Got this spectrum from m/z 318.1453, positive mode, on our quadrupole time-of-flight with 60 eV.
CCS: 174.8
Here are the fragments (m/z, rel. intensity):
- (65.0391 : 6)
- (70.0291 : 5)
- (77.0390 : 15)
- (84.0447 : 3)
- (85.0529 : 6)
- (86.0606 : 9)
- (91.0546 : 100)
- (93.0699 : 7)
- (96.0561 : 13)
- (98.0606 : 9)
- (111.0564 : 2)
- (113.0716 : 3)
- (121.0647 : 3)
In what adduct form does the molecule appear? [M+H]+
Q: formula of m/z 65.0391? C5H5+
Determine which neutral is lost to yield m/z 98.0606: C11H12N2O3
Do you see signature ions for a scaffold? 77.0390 = phenyl
State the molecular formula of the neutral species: C16H19N3O4
Which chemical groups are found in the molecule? amide, benzene ring, morpholine
Structure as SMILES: Cc1ccc(OCC(=O)N2CCOC(c3noc(C)n3)C2)cc1
